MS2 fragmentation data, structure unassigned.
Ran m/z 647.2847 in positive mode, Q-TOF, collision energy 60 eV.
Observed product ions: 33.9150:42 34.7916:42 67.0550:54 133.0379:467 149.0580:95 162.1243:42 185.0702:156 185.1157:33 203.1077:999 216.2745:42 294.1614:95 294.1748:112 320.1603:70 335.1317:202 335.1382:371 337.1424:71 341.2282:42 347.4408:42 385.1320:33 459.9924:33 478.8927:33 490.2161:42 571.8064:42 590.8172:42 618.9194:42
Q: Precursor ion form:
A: [2M+Na]+
Q: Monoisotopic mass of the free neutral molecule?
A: 312.1474
Q: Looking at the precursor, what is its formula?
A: C36H40N4NaO6+
Q: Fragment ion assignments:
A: 203.1077 C13H15O2+, 185.0702 C11H9N2O+, 133.0379 C5H6N2NaO+
Q: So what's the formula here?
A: C18H20N2O3
Q: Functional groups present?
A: amide; benzene ring
Q: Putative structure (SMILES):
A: [nH]1cccc1C(=O)NC1(c2ccc3c(c2)OCCO3)CCCC1
